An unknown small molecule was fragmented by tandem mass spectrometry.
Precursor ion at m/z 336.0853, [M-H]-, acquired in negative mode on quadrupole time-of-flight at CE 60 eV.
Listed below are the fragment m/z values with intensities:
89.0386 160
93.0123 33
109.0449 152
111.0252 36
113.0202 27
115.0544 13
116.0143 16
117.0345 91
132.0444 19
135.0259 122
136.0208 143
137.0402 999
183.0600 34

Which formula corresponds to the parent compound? C17H14F3NO3. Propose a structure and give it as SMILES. Cc1cc(F)cc(C(=O)NC(CC(=O)O)c2ccc(F)cc2F)c1.
